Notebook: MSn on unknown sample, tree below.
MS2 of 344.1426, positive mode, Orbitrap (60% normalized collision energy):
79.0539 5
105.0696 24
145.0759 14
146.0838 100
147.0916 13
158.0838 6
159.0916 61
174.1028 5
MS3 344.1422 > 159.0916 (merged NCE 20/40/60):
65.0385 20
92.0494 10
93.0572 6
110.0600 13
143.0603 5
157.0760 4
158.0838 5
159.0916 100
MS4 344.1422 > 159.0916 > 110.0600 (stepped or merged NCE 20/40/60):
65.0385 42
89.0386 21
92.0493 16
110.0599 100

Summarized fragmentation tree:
C18H22N3O2S+ -(C8H11NO2S)-> C10H11N2+
Which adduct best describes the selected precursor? [M+H]+
What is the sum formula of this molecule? C18H21N3O2S
Suggested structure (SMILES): Cc1ccc(S(=O)(=O)NCCc2cn3cccc(C)c3n2)c(C)c1
